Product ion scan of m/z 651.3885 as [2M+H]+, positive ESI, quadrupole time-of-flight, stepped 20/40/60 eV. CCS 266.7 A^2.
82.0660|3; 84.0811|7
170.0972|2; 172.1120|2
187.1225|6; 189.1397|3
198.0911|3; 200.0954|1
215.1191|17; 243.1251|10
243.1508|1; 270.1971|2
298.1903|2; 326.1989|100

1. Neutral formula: C18H23N5O
2. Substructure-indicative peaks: 84.0811 = tetrahydropyridinium (piperidine type)
3. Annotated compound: 4-methyl-1-[5-methyl-1-(piperidin-4-yl)-1H-1,2,3-triazole-4-carbonyl]-2,3-dihydro-1H-indole
4. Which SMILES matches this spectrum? Cc1cccc2c1CCN2C(=O)c1nnn(C2CCNCC2)c1C
